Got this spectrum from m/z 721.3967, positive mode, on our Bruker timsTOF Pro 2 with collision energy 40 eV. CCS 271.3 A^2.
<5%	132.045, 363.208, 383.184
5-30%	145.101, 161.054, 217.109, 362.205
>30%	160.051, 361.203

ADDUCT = [2M+H]+
FORMULA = C22H24N4O
FRAGMENTS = 361.203 C22H25N4O+, 217.109 C11H13N4O+, 160.051 C8H6N3O+, 145.101 C11H13+
SMILES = Cc1ccccc1C1CC(N(C(=O)c2ccc3c(c2)nnn3C)C2CC2)C1
NAME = N-cyclopropyl-1-methyl-N-[3-(2-methylphenyl)cyclobutyl]-1H-1,2,3-benzotriazole-5-carboxamide
